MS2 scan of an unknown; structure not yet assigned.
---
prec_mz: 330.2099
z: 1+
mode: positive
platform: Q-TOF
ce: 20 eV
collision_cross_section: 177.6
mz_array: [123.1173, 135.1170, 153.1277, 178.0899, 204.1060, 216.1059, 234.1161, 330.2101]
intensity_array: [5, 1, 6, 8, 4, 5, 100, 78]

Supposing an [M+H]+ ion, M works out to 330.2099 - 1.0073 = 329.2026 Da.
15 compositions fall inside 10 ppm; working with C17H31NO3S (+0.5 ppm; RDBE 3).
Interpreting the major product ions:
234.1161 C10H20NO3S+, loss of C7H12
216.1059 C10H18NO2S+, loss of C7H14O
178.0899 C7H16NO2S+, loss of C10H16O
153.1277 C10H17O+, loss of C7H15NO2S
123.1173 C9H15+, loss of C8H17NO3S
Substructure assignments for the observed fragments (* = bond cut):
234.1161 *OCCC(*)NC1CCCCC1S(C)(=O)=O
178.0899 *NC1CCCCC1S(C)(=O)=O
153.1277 *C1CCOC2(CCCCC2)C1
Compound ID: N-(2-methanesulfonylcyclohexyl)-1-oxaspiro[5.5]undecan-4-amine; molecular formula C17H31NO3S; SMILES C1(NC2CCOC3(CCCCC3)C2)CCCCC1S(C)(=O)=O
